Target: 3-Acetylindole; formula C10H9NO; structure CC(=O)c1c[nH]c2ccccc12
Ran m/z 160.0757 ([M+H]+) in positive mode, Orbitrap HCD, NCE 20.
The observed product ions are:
43.0176 100
80.0243 22
118.0649 67
160.0757 94
